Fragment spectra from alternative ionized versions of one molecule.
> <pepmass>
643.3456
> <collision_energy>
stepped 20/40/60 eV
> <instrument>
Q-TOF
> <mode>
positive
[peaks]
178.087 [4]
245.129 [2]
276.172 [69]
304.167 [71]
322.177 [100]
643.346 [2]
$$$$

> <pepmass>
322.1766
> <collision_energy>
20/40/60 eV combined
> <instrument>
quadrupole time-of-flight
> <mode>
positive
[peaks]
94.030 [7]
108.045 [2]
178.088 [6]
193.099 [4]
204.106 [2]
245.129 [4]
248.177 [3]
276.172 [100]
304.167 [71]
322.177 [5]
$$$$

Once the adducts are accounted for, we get 321.1692 from 643.3456 as [2M+H]+; 321.1693 from 322.1766 as [M+H]+.
Question: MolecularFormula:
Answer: C16H23N3O4
Question: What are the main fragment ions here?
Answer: from the [2M+H]+ precursor, 322.177 C16H24N3O4+; 304.167 C16H22N3O3+; 276.172 C15H22N3O2+; 178.087 C10H12NO2+
Question: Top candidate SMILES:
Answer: CC(C)Cc1cc(C(=O)N2CCN(C)C(=O)C2CO)cc(O)n1
